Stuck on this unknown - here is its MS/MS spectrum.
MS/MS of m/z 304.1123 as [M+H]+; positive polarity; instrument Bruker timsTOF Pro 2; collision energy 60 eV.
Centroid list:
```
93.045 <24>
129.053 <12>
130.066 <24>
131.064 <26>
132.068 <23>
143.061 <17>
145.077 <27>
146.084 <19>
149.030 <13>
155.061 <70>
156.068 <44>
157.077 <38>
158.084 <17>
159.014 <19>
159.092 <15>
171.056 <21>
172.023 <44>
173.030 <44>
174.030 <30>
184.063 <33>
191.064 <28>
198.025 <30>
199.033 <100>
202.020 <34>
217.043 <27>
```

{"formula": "C15H17N3O2S", "smiles": "Cc1ccc(-c2ncccc2NC(=O)NC2(CO)CC2)s1"}
